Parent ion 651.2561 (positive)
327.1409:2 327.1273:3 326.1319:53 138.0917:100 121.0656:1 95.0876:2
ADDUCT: [2M+H]+
FORMULA: C15H17F2N3O3
SMILES: O=C1CC2(NC(=O)c3ccc(OC(F)F)nc3)CCCCC2N1
INSTRUMENT: Bruker timsTOF Pro 2
COLLISION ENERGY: 20/40/60 eV combined
CCS: 240.6
